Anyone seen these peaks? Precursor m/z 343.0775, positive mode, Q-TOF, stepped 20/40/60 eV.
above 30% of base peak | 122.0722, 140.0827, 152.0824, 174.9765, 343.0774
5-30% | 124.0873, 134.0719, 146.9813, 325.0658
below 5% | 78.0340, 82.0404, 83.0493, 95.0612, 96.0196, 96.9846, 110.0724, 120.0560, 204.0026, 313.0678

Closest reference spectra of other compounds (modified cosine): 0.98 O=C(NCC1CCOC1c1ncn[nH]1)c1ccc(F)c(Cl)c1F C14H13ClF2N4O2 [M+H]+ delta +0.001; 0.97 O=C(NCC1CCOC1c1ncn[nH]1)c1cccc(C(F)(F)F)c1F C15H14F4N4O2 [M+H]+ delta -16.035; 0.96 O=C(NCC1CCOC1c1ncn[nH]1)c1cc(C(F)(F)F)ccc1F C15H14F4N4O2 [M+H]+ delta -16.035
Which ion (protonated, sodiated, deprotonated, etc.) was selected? [M+H]+
Formula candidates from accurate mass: C14H13ClF2N4O2 (+2.1 ppm), C15H19O5PS (+3.3 ppm), C9H11ClF4N8 (-8.5 ppm), C12H12ClF5N4 (+9.2 ppm); 111 CHNOPSFCl formulas within 10 ppm
What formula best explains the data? C14H13ClF2N4O2
Proposed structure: O=C(NCC1CCOC1c1ncn[nH]1)c1cc(F)c(Cl)cc1F
